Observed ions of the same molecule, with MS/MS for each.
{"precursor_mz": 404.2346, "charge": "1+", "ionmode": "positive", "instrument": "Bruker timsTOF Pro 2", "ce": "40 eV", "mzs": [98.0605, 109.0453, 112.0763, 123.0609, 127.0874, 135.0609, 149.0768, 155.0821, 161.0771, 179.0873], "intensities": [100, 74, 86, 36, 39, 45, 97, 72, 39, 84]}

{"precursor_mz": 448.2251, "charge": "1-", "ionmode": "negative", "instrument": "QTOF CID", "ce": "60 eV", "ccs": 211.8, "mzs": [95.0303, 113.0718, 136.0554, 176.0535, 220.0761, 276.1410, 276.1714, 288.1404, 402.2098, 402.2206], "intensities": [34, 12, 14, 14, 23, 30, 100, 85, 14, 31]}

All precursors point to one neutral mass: 403.2273 from 404.2346 as [M+H]+; 403.2269 from 448.2251 as [M+HCOO]-.
Formula: C22H30FN3O3
Fragments: from the [M+HCOO]- precursor, 402.2206 C22H29FN3O3-; 288.1404 C17H19FNO2-; 276.1714 C15H22N3O2-; 276.1410 C16H19FNO2-; 95.0303 C6H4F-
Smiles: O=C(NC1(c2ccc(F)cc2)CCOCC1)C1CCN(C(=O)N2CCCC2)CC1
